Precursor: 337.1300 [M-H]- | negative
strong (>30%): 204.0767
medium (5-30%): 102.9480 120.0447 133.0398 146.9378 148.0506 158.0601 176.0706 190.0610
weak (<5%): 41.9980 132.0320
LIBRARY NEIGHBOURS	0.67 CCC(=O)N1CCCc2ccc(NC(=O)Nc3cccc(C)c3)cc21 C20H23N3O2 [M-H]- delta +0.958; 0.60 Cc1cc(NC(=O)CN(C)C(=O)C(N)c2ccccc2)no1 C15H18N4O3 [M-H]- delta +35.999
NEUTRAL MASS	338.1379
CANDIDATE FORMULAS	C10H22N6O5S (+0.1 ppm), C13H19ClN8O (+0.7 ppm), C18H18N4O3 (-1.8 ppm), C15H24F2O4S (+2.8 ppm), C11H24ClN6O2P (-4.2 ppm); 29 CHNOPSFCl formulas within 5 ppm
FORMULA	C18H18N4O3
FRAGMENTS	204.0767 C10H10N3O2-; 190.0610 C9H8N3O2-; 148.0506 C7H6N3O-; 133.0398 C7H5N2O-; 120.0447 C7H6NO-
RDBE	12
SMILES	CCc1nnc(-c2ccc(=O)n(CC(=O)Nc3ccc(C)cc3)c2)o1
NAME	2-[5-(5-ETHYL-1,3,4-OXADIAZOL-2-YL)-2-OXO-1,2-DIHYDROPYRIDIN-1-YL]-N-(4-METHYLPHENYL)ACETAMIDE
INSTRUMENT	Orbitrap ID-X
COLLISION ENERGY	30% (normalized)
